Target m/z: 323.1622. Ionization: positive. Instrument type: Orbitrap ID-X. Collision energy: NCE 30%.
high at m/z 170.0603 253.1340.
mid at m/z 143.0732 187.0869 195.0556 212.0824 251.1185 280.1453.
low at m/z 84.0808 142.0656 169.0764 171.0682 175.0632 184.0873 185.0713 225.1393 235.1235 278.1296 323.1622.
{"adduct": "[M+H]+", "neutral_mass": "322.1542", "formula": "C17H18N6O", "groups": "amide, benzene ring, pyridine", "smiles": "Cc1ccnc2ccc(C(=O)NC3(c4nn[nH]n4)CCCC3)cc12"}
